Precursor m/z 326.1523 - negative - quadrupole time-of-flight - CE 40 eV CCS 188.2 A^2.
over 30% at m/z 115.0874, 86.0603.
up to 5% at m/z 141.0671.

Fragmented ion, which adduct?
[M+HCOO]-
Possible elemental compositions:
C14H20FN3O2 (+0.5 ppm), C15H24NO2P (-1.3 ppm), C9H21ClFN7 (+3.5 ppm); 13 CHNOPSFCl formulas within 10 ppm
Proposed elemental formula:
C14H20FN3O2
Write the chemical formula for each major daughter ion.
115.0874 C5H11N2O-; 86.0603 C4H8NO-
Proposed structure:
CC(C)(CNC(=O)NCCc1ccc(F)cc1)C(N)=O
